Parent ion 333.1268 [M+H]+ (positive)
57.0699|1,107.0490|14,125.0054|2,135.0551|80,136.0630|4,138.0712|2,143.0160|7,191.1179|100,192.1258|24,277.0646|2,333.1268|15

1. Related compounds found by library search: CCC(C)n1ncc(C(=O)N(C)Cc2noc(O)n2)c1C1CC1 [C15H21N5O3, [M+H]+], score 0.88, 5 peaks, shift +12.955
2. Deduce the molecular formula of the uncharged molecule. C17H20N2O3S
3. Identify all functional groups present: sulfonamide, benzene ring
4. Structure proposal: CCCCOc1ccc(C=NNS(=O)(=O)c2ccccc2)cc1
5. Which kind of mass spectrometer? Orbitrap ID-X
6. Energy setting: 30% (normalized)
